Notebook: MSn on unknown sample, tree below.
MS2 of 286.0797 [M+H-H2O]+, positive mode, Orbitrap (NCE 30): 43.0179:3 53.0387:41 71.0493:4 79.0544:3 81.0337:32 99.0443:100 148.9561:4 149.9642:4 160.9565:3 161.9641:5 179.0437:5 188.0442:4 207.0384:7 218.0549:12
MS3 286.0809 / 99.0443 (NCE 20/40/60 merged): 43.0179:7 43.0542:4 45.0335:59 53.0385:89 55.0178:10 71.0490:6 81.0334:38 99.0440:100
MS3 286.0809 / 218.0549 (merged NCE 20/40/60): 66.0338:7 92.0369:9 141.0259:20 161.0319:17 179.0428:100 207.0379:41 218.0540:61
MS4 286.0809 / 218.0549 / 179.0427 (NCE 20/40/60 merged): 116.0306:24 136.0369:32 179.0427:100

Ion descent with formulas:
C12H11F3N3O2+, minus C7H4F3N3 gives C5H7O2+
Formula: C12H12F3N3O3
Smiles: Cc1cc(C(F)(F)F)nc(C(=O)NCC2(C(=O)O)CC2)n1
